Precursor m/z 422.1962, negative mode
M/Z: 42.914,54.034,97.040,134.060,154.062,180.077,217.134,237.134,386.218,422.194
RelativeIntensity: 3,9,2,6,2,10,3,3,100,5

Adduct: [M+Cl]-
Formula: C20H29N5O3
Groups: methoxy, tertiary amine, aniline nitrogen, benzene ring, piperazine, pyrimidine
Smiles: O=c1cc(NCCCN2CCN(c3ccccc3OC)CC2)n(C)c(=O)n1C
Name: urapidil
Instrument: Orbitrap ID-X
Collision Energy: NCE 15/20/60 merged
